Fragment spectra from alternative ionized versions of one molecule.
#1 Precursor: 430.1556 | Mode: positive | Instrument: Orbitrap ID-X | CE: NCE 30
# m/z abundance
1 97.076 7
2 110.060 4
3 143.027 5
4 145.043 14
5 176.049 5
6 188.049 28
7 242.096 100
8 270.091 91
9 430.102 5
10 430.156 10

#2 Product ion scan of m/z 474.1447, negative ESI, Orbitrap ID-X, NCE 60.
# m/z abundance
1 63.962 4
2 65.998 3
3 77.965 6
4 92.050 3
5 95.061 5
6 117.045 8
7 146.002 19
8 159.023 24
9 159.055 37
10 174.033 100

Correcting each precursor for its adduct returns 429.1483 from 430.1556 as [M+H]+, 429.1465 from 474.1447 as [M+HCOO]-.
{"formula": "C20H23N5O4S", "fragments": "from the [M+H]+ precursor, 270.091 C11H16N3O3S+; 242.096 C10H16N3O2S+; 188.049 C6H10N3O2S+; 145.043 C5H9N2OS+; 97.076 C5H9N2+", "name": "1-[(1-ETHYL-1H-IMIDAZOL-4-YL)SULFONYL]-N-[3-(1,2-OXAZOL-5-YL)PHENYL]PIPERIDINE-4-CARBOXAMIDE", "smiles": "CCn1cnc(S(=O)(=O)N2CCC(C(=O)Nc3cccc(-c4ccno4)c3)CC2)c1"}
